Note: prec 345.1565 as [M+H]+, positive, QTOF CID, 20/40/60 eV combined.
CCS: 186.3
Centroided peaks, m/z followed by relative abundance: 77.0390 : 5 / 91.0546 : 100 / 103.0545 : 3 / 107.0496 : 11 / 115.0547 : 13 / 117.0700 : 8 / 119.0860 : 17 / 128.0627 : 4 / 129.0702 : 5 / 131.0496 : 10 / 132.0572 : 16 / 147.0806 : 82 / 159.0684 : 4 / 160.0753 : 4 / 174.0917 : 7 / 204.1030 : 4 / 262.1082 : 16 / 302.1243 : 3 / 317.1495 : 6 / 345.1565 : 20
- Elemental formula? C17H20N4O4
- Report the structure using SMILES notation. n1(C2COCC2O)cc(C(=O)NC2(c3ccccc3OC)CC2)nn1
